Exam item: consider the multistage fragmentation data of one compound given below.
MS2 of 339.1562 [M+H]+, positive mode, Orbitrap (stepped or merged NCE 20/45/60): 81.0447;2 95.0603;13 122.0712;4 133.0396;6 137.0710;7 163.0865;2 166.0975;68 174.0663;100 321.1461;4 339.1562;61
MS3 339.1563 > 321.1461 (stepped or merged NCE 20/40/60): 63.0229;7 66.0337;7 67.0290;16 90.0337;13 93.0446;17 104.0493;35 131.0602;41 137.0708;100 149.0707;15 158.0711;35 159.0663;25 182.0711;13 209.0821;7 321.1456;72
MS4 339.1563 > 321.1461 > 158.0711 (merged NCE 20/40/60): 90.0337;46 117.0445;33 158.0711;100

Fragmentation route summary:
C17H19N6O2+ -(H2O)-> C17H17N6O+ -(C8H9N3O)-> C9H8N3+
What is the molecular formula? C17H18N6O2
Structure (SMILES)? C1CN(c2cc(C(=O)Nc3ccc4nc(C)[nH]c4c3)ncn2)CCO1
Chemical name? N-(2-methyl-1H-1,3-benzodiazol-5-yl)-6-(morpholin-4-yl)pyrimidine-4-carboxamide
